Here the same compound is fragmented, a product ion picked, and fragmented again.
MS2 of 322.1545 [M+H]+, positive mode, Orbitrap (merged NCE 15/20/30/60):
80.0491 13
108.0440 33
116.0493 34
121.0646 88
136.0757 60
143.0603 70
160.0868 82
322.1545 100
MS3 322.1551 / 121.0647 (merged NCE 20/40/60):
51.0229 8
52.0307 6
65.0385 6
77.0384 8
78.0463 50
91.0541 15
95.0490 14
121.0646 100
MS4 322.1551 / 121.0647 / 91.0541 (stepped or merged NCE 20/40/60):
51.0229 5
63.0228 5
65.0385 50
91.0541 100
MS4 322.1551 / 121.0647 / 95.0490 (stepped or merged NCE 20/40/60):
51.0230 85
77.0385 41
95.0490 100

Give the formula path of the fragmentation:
C19H20N3O2+, minus C11H11N3O gives C8H9O+, minus CH2O gives C7H7+
C19H20N3O2+, minus C11H11N3O gives C8H9O+, minus C2H2 gives C6H7O+
Candidate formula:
C19H19N3O2
Annotation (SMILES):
[nH]1cc(C=NNC(=O)CCc2ccc(OC)cc2)c2ccccc12
